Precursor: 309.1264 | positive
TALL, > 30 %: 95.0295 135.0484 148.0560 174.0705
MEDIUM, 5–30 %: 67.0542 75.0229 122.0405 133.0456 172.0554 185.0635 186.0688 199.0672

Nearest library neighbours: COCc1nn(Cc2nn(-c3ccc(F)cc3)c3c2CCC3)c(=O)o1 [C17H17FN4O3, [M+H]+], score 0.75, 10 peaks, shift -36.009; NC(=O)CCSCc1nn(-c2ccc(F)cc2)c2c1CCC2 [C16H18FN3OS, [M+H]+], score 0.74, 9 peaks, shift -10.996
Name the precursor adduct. [M+H]+
Calculate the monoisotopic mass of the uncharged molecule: 308.1186
Determine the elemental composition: C16H13FN6
Assigned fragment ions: 199.0672 C12H8FN2+, 185.0635 C12H8FN+, 172.0554 C11H7FN+, 95.0295 C6H4F+, 75.0229 C6H3+
Name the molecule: 1-{[1-(4-fluorophenyl)-1H,4H,5H,6H-cyclopenta[c]pyrazol-3-yl]methyl}-1H-1,2,4-triazole-3-carbonitrile
Best-matching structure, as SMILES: N#Cc1ncn(Cc2nn(-c3ccc(F)cc3)c3c2CCC3)n1
Which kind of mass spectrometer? Bruker timsTOF Pro 2
Energy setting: 60 eV
Collision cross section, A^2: 175.7
